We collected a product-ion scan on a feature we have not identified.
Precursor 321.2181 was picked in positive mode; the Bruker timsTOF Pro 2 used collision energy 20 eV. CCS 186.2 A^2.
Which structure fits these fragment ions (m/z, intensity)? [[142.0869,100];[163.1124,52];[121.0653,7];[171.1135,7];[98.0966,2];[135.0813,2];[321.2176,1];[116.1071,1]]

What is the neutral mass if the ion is [M+H]+? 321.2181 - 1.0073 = 320.2108 Da.
The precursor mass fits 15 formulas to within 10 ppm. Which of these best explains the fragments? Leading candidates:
C11H28N8OS +0.5 ppm, 64%
C15H29FN2O4 -1.0 ppm, 64%
C18H28N2O3 +2.6 ppm, 100%
The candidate C18H28N2O3 wins on explained fragment intensity; error +2.6 ppm, RDBE 6.
Main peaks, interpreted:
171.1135 C8H15N2O2+, loss of C10H14O
163.1124 C11H15O+, loss of C7H14N2O2
142.0869 C7H12NO2+, loss of C11H17NO
121.0653 C8H9O+, loss of C10H20N2O2
Substructure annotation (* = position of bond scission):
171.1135 *CNC(=O)N1CCC(CO)CC1
163.1124 *Cc1ccc(OCCC)cc1C
142.0869 *C(=O)N1CCC(CO)CC1
The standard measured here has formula C18H28N2O3 and structure CCCOc1ccc(CNC(=O)N2CCC(CO)CC2)c(C)c1.
